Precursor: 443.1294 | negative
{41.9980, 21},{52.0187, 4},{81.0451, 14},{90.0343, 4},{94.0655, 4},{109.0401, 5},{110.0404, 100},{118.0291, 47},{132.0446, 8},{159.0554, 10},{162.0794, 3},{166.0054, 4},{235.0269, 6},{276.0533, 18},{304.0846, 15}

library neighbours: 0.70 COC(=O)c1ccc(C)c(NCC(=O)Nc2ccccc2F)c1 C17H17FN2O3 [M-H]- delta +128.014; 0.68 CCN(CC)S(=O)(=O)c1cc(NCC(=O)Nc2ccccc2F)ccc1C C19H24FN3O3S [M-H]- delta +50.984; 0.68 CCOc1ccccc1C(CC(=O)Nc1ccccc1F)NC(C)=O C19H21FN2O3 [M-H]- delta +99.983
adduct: [M-H]-
formula: C22H22ClFN4O3
smiles: O=C(CN1CCC2(CC1)NC(=O)N(Cc1ccc(Cl)cc1)C2=O)Nc1ccccc1F
instrument: Orbitrap ID-X
collision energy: 60% (normalized)
